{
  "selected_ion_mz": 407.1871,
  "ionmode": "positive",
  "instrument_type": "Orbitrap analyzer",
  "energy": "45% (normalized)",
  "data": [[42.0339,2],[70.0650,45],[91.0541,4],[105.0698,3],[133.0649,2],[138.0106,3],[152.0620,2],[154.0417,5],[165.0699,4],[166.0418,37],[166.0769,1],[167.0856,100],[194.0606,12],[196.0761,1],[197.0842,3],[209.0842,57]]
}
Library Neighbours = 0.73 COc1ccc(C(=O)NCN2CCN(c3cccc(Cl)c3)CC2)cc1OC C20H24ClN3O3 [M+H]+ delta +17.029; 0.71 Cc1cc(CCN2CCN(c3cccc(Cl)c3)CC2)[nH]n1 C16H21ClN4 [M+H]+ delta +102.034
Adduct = [M+H]+
Formula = C25H27ClN2O
Fragments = 209.0842 C11H14ClN2+; 167.0856 C13H11+; 166.0418 C9H9ClN+; 154.0417 C8H9ClN+; 70.0650 C4H8N+
Rdbe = 13
Smiles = N1(c2cccc(Cl)c2)CCN(CC(O)C(c2ccccc2)c2ccccc2)CC1
